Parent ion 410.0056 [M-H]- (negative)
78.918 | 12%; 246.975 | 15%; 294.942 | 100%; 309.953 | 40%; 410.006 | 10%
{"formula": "C17H18BrNO4S", "fragments": "309.953 C12H9BrNO2S-, 294.942 C12H8BrO2S-", "rdbe": "9", "smiles": "CC(C)C(NS(=O)(=O)c1ccc(-c2ccc(Br)cc2)cc1)C(=O)O", "instrument": "Orbitrap ID-X", "collision_energy": "NCE 30"}
